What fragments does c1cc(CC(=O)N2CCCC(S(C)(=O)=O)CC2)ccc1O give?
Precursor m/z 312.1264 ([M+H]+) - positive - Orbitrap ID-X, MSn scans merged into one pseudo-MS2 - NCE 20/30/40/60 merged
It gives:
178.090:999[C7H16NO2S+] 107.049:740[C7H7O+] 98.096:583[C6H12N+] 312.126:457[C15H22NO4S+] 44.049:323[C2H6N+] 95.049:94[C6H7O+] 51.023:68[C4H3+] 77.038:67[C6H5+]
